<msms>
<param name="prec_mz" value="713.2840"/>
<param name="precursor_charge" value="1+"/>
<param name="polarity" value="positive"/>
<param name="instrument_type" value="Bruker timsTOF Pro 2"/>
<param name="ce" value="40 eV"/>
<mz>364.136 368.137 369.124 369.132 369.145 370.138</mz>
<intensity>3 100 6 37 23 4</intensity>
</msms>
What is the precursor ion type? [2M+Na]+
Neutral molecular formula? C21H19N3O2
Which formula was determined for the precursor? C42H38N6NaO4+
Main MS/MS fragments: 368.137 C21H19N3NaO2+
